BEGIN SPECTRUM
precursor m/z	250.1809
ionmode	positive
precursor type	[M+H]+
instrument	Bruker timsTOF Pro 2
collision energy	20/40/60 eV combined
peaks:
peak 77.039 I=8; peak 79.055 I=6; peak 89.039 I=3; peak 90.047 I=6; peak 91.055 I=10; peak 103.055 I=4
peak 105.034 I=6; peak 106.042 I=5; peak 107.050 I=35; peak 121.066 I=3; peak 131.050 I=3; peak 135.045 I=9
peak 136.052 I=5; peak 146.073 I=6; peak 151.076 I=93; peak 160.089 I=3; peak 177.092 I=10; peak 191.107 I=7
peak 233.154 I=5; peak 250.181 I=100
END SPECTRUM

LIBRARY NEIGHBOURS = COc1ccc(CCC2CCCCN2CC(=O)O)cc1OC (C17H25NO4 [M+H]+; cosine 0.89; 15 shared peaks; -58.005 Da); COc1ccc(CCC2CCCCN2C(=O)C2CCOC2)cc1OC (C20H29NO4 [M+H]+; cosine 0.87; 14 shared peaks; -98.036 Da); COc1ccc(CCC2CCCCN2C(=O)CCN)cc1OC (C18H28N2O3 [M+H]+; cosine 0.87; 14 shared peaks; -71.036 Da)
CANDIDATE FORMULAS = C8H23N7S (+0.2 ppm), C12H24FNO3 (-1.6 ppm), C15H23NO2 (+3.0 ppm), C10H24ClN5 (+6.4 ppm); 5 CHNOPSFCl formulas within 10 ppm
FORMULA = C15H23NO2
FRAGMENTS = 151.076 C9H11O2+; 107.050 C7H7O+; 91.055 C7H7+
GROUPS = methoxy, secondary amine, benzene ring, piperidine
SMILES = COc1ccc(CCC2CCCCN2)cc1OC
